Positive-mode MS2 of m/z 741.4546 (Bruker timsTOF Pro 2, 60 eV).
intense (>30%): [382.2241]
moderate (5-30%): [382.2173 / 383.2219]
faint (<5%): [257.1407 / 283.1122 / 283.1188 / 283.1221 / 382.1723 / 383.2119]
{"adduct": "[2M+Na]+", "formula": "C19H29N5O2", "name": "3-cyclohexyl-1-(2-oxo-2-{4-[(pyridin-2-yl)methyl]piperazin-1-yl}ethyl)urea", "smiles": "C1CN(Cc2ccccn2)CCN1C(=O)CNC(=O)NC1CCCCC1"}
